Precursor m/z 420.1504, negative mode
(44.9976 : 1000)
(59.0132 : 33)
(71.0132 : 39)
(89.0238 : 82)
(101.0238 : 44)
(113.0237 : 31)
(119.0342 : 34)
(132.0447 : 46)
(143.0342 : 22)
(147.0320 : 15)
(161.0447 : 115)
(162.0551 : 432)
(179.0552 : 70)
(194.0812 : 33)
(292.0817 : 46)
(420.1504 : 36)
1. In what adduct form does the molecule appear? [M+HCOO]-
2. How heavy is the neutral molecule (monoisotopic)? 375.1529
3. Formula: C16H25NO9
4. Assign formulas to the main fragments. 292.0817 C14H14NO6-, 179.0552 C6H11O6-, 162.0551 C9H8NO2-, 161.0447 C6H9O5-, 132.0447 C8H6NO-, 101.0238 C4H5O3-, 89.0238 C3H5O3-, 44.9976 CHO2-
5. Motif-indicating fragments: 59.0132 = acetate or sugar cross-ring ion
6. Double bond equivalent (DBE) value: 5
7. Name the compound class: Organic oxygen compounds / Organooxygen compounds
8. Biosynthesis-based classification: Amino acids and Peptides / Amino acid glycosides
9. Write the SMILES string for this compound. COC1CC(OC2OC(CO)C(O)C(O)C2O)C(=CC#N)C(O)C1OC
10. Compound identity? Simmondsin
11. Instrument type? Orbitrap ID-X
12. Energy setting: NCE 20%
